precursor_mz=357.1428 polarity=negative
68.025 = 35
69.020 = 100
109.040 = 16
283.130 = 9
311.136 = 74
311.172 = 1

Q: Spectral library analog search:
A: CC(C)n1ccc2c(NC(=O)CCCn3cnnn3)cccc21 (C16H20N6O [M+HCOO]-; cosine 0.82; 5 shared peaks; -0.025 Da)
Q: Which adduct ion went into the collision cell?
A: [M+HCOO]-
Q: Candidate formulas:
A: C14H16N8O (-0.4 ppm), C13H20N4O5 (+3.9 ppm), C13H29ClN2S2 (-4.7 ppm); 18 CHNOPSFCl formulas within 5 ppm
Q: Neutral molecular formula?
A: C14H16N8O
Q: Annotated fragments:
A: 311.136 C14H15N8O-, 69.020 CHN4-, 68.025 C2H2N3-
Q: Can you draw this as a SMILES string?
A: O=C(CCCn1cnnn1)Nc1ccc(Cn2cncn2)cc1
Q: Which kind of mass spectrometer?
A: Orbitrap ID-X
Q: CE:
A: NCE 20%
